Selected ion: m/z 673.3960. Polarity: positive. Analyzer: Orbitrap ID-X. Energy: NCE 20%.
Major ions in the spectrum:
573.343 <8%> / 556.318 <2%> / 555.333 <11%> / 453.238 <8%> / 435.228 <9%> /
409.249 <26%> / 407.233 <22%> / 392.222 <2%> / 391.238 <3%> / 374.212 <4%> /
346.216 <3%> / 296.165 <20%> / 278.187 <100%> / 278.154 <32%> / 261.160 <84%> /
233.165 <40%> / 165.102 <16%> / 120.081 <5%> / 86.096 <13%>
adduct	[M+H]+
formula	C39H52N4O6
smiles	CC(C)CC(NC(=O)C(Cc1ccccc1)CC(O)C(Cc1ccccc1)NC(=O)OC(C)(C)C)C(=O)NC(Cc1ccccc1)C(N)=O
